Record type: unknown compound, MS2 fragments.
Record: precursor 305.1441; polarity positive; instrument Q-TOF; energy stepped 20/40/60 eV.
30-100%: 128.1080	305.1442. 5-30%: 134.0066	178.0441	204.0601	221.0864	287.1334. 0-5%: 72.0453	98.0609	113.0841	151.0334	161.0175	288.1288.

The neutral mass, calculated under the [M+H]+ assumption, is 305.1441 - 1.0073 = 304.1368 Da.
Neutral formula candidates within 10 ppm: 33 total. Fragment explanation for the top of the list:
C9H19F3N4O4 +3.2 ppm, 96%
C15H20N4OS +3.4 ppm, 98%
C14H22ClFN2O2 +4.7 ppm, 94%
C13H22FN2O3P +5.3 ppm, 93%
C12H18F2N4O3 +7.0 ppm, 91%
Going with C15H20N4OS here - most fragments fit it, +3.4 ppm off, RDBE 8.
Main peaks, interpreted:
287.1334 C15H19N4S+, loss of water (H2O)
221.0864 C10H13N4S+, loss of C5H8O
204.0601 C10H10N3S+, loss of C5H11NO
178.0441 C8H8N3S+, loss of C7H13NO
161.0175 C8H5N2S+, loss of C7H16N2O
128.1080 C7H14NO+, loss of C8H7N3S
So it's CC(C)(C)C(=O)NCCNc1cncc(-c2cccs2)n1, which fits C15H20N4OS.
